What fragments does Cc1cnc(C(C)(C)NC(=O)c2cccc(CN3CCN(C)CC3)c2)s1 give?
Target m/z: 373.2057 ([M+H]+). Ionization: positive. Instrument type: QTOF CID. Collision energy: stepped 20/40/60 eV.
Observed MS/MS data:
above 30% of base peak: [140.0531 [C7H10NS+]]
5-30%: [73.0112	119.0497 [C8H7O+]	234.1603 [C13H20N3O+]	373.2058 [C20H29N4OS+]]
below 5%: [91.0544 [C7H7+]	100.0218 [C4H6NS+]	134.0601 [C8H8NO+]]
CCS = 202.1
